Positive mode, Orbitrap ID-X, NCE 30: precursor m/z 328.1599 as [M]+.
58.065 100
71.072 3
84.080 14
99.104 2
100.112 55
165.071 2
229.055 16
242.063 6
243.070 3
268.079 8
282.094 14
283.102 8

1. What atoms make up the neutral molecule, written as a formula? C19H24N2OS
2. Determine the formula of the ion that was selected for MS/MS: C19H24N2OS+
3. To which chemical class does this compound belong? Phenothiazines
4. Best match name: Levomepromazine
5. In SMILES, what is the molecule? c1ccc2c(c1)N(CC(C)CN(C)C)c1cc(OC)ccc1S2
